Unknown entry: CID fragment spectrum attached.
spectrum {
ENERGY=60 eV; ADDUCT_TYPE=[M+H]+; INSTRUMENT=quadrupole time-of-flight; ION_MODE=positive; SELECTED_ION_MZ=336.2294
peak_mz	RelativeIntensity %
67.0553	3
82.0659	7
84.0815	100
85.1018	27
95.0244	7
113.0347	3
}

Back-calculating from [M+H]+, 336.2294 - 1.0073 yields a neutral mass of 335.2221 Da.
Formula: C18H29N3O3, +3.7 ppm, RDBE 6 (one of 16 candidates at 10 ppm).
Can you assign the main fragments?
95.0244 C4H3N2O+, loss of C14H27NO2
85.1018 C6H13+, loss of C12H17N3O3
84.0815 C5H10N+, loss of C13H20N2O3; tetrahydropyridinium (piperidine type)
82.0659 C5H8N+, loss of C13H22N2O3
67.0553 C5H7+, loss of C13H23N3O3
Bond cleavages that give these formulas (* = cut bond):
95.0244 *C(=O)c1cnn(*)c1
85.1018 *C(C)C(C)(C)C
84.0815 *C1CCN(*)CC1
82.0659 *C1CCN(*)CC1
Result: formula C18H29N3O3, SMILES CCOC(=O)c1cnn(C2CCN(C(=O)C(C)C(C)(C)C)CC2)c1
